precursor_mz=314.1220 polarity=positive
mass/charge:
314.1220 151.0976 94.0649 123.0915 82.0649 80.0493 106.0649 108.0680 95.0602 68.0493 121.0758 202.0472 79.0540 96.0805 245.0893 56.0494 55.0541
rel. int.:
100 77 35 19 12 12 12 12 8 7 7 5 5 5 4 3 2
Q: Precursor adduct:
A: [M+H]+
Q: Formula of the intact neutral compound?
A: C13H14F3N5O
Q: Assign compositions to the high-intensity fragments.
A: 151.0976 C7H11N4+; 123.0915 C7H11N2+; 94.0649 C6H8N+
Q: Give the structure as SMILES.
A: FC(F)(F)c1cccc(OC2CN(CCn3ccnn3)C2)n1
Q: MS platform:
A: Orbitrap ID-X
Q: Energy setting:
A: NCE 20%
